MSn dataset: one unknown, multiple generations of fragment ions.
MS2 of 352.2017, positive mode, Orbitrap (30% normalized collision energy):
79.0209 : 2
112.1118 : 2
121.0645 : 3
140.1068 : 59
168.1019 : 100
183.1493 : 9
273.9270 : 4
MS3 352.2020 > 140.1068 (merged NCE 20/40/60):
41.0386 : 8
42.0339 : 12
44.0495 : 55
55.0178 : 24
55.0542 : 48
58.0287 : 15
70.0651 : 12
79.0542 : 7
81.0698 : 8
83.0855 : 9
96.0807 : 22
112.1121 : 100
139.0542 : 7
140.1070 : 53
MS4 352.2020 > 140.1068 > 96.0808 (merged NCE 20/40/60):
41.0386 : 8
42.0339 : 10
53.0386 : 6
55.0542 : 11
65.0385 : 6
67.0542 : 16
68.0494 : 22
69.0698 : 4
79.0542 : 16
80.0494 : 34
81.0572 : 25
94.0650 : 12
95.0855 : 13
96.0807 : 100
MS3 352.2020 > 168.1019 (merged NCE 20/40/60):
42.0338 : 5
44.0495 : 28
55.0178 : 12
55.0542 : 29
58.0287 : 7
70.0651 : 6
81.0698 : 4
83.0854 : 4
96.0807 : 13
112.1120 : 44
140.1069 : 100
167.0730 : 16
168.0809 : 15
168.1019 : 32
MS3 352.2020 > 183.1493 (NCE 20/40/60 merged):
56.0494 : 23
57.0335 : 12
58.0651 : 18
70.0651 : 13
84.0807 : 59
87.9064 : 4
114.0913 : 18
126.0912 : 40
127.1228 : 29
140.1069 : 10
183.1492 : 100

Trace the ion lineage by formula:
C21H26N3O2+ -(C13H12N2O)-> C8H14NO+ -(C2H4O)-> C6H10N+
C21H26N3O2+ -(C12H12N2)-> C9H14NO2+
Q: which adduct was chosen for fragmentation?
[M+H]+
Deduce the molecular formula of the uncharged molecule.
C21H25N3O2
Structural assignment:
O=C(CN1CCCCCCC1=O)NC(c1ccccc1)c1ccccn1
